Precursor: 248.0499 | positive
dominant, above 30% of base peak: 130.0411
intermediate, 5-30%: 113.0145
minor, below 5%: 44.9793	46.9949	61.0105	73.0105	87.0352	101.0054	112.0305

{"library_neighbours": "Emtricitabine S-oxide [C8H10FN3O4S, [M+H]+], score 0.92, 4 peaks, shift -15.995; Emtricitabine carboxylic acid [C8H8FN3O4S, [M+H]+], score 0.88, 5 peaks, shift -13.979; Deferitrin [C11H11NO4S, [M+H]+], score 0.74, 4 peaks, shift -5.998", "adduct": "[M+H]+", "formula": "C8H10FN3O3S", "class": "Nucleosides, nucleotides, and analogues > Nucleoside and nucleotide analogues > 3-thia pyrimidine nucleosides", "groups": "alcohol, thioether, pyrimidine, aryl fluoride", "smiles": "Nc1nc(=O)n(C2CSC(CO)O2)cc1F", "name": "Emtricitabine", "instrument": "Orbitrap ID-X", "collision_energy": "stepped or merged NCE 15/20/60"}
